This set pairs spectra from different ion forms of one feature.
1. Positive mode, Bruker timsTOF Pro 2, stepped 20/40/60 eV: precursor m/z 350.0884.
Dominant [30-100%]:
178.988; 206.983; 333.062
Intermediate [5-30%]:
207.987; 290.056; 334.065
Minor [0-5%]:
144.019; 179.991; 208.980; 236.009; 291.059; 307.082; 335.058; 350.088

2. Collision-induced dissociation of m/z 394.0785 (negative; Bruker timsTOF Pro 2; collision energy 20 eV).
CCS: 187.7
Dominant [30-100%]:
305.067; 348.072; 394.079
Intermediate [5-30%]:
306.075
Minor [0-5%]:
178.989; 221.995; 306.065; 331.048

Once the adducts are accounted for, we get 349.0811 from 350.0884 as [M+H]+; 349.0803 from 394.0785 as [M+HCOO]-.
Formula: C14H15ClF3N3O2
Fragments: from the [M+HCOO]- precursor, 348.072 C14H14ClF3N3O2-, 305.067 C13H13ClF3N2O-, 221.995 C8H4ClF3NO-
Smiles: NC(=O)NC1CCN(C(=O)c2cc(Cl)cc(C(F)(F)F)c2)CC1
